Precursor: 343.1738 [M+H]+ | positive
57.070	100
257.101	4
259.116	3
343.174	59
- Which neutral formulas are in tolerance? C16H21F3N4O (-0.7 ppm), C18H25ClF2N2 (-2.7 ppm), C9H18F4N10 (+3.9 ppm), C13H22F4N4O2 (-4.0 ppm), C11H24F2N6O2S (+4.6 ppm); 25 CHNOPSFCl formulas within 5 ppm
- Which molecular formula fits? C16H21F3N4O
- Fragment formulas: 259.116 C11H14F3N4+; 257.101 C11H12F3N4+; 57.070 C4H9+
- List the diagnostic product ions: 57.070 = butyl cation
- Annotated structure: n1ccc(C(F)(F)F)nc1N1CC2CN(C(=O)C(C)(C)C)CC2C1
- Instrument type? Orbitrap ID-X
- CE: NCE 20
